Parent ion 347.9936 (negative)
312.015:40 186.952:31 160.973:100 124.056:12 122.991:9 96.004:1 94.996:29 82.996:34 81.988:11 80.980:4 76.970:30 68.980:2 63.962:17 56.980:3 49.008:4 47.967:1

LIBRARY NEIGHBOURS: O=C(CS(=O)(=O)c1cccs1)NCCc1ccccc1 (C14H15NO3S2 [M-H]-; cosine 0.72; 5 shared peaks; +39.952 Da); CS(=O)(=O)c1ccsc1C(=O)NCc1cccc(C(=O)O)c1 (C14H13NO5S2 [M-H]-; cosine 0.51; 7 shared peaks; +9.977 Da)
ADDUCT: [M+Cl]-
NEUTRAL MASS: 313.0243
FORMULA: C13H12FNO3S2
SMILES: Cc1ccc(F)cc1NC(=O)CS(=O)(=O)c1cccs1
INSTRUMENT: Orbitrap ID-X, MSn scans merged into one pseudo-MS2
COLLISION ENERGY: NCE 15/20/40/60 merged
